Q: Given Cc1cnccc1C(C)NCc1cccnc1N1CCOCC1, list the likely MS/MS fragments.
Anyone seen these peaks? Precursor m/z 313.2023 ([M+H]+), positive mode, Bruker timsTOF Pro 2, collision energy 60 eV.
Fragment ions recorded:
**30-100%** 105.0704,138.0674
**5-30%** 66.0221,67.0177,71.0599,79.0544,81.0452,83.0602,95.0613,103.0528,107.0240,111.0547,112.0864,124.0855,152.0846
Collision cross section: 173.4
